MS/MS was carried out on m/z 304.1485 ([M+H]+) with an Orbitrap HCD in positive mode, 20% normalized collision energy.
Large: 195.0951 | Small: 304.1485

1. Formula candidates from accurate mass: C13H22FN3O2S (-1.5 ppm), C16H21N3OS (+2.3 ppm), C11H16F3N7 (-2.3 ppm), C13H19F6N (-3.1 ppm); 13 CHNOPSFCl formulas within 5 ppm
2. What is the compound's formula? C16H21N3OS
3. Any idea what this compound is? 3-methyl-2-{[1-(5-methyl-1,3-thiazol-2-yl)piperidin-4-yl]methoxy}pyridine
4. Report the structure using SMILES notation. Cc1cnc(N2CCC(COc3ncccc3C)CC2)s1
